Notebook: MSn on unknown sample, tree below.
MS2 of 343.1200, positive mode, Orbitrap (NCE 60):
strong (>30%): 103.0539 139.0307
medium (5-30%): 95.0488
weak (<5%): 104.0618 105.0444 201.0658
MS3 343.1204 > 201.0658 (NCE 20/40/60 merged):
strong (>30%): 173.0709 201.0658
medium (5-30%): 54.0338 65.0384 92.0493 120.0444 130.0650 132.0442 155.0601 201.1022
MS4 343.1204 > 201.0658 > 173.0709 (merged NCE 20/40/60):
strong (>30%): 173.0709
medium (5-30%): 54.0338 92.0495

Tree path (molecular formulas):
C19H20ClN2O2+ -(C8H11Cl)-> C11H9N2O2+ -(CO)-> C10H9N2O+
adduct	[M+H]+
formula	C19H19ClN2O2
smiles	Cc1ccc(N2C(=O)CC(NCCc3ccc(Cl)cc3)C2=O)cc1
